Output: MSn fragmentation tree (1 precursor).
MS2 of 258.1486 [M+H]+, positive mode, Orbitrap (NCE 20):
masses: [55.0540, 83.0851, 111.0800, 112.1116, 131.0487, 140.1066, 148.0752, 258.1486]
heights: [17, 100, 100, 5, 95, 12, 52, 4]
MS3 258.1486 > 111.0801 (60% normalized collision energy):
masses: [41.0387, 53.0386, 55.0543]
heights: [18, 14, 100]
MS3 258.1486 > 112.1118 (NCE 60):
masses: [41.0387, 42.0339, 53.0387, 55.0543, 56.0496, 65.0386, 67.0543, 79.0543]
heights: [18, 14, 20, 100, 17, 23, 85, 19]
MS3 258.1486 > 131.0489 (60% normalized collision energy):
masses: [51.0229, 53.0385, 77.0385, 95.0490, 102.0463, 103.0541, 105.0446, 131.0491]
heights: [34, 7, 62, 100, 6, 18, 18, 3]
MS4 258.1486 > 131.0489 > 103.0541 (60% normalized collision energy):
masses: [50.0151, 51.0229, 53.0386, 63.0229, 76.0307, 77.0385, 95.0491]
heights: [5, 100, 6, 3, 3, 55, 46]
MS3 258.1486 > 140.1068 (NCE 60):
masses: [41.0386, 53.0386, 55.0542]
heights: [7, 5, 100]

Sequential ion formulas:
C16H20NO2+ -(C9H9NO)-> C7H11O+
C16H20NO2+ -(C9H6O2)-> C7H14N+
C16H20NO2+ -(C7H13NO)-> C9H7O+ -(CO)-> C8H7+
C16H20NO2+ -(C8H6O)-> C8H14NO+
FORMULA	C16H19NO2
SMILES	CC1(C)CC(C(=O)NCc2coc3ccccc23)C1
